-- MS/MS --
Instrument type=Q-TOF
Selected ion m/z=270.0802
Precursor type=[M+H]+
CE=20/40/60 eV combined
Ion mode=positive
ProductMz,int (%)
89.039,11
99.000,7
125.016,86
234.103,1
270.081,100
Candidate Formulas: C9H16FNO5S (-1.5 ppm), C15H12ClN3 (+3.5 ppm), C8H15NO9 (-6.5 ppm), C9H13F2NO6 (+6.8 ppm); 22 CHNOPSFCl formulas within 10 ppm
Formula: C15H12ClN3
Diagnostic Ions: 125.016 = chlorobenzyl
Smiles: Clc1ccccc1CNc1ncnc2ccccc12
